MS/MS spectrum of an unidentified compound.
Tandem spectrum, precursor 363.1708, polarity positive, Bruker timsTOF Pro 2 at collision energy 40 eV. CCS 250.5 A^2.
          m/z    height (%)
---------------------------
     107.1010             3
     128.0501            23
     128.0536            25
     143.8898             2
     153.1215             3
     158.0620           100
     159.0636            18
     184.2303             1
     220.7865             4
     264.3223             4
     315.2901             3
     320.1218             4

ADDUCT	[M+H]+
FORMULA	C22H22N2O3
GROUPS	amide; methoxy; benzene ring; pyridine
SMILES	COc1ccc2c(c1)CCCN(C(=O)Cn1ccc3ccccc3c1=O)C2
